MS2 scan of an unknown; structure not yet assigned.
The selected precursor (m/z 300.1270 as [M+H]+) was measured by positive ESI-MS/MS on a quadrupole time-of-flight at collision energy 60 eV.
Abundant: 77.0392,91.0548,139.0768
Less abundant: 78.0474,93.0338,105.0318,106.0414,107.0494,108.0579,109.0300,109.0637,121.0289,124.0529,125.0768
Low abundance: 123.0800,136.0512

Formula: C14H21NO4S
Smiles: C1CCC(NS(=O)(=O)c2cc(OC)c(C)cc2OC)C1
Name: N-cyclopentyl-2,5-dimethoxy-4-methylbenzene-1-sulfonamide
